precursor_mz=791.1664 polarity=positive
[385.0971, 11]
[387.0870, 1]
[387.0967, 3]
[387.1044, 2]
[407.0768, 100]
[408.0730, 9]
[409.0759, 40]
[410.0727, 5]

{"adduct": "[2M+Na]+", "formula": "C20H17ClN2O4", "fragments": "407.0768 C20H17ClN2NaO4+", "instrument": "Bruker timsTOF Pro 2", "collision_energy": "20 eV", "ccs": "275.0"}
